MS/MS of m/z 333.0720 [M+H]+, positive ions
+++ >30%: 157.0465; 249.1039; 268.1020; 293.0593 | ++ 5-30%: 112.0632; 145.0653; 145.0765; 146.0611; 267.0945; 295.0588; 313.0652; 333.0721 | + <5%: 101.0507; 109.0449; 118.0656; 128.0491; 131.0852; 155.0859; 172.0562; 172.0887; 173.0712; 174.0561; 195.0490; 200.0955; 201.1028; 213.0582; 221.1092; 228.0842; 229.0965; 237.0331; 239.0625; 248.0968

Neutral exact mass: 332.0642
From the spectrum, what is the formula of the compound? C13H14F2N2O4S
Looking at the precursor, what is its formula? C13H15F2N2O4S+
Fragment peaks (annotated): 313.0652 C13H14FN2O4S+; 293.0593 C13H13N2O4S+; 157.0465 C8H7F2O+; 112.0632 C5H8N2O+
Compound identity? 2-({[3-(difluoromethoxy)phenyl]methanesulfonyl}methyl)-5-ethyl-1,3,4-oxadiazole
Inferred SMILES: CCc1nnc(CS(=O)(=O)Cc2cccc(OC(F)F)c2)o1
MS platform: Bruker timsTOF Pro 2
Collision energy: 20 eV
CCS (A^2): 162.4
